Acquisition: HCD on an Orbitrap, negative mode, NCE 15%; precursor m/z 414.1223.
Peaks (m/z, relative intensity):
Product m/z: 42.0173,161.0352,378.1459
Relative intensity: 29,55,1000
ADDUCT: [M+Cl]-
NEUTRAL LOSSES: ClH (hydrogen chloride) to 378.1459
FORMULA: C21H21N3O4
SMILES: COc1cccc(C2(NC(=O)CCn3c(=O)[nH]c(=O)c4ccccc43)CC2)c1
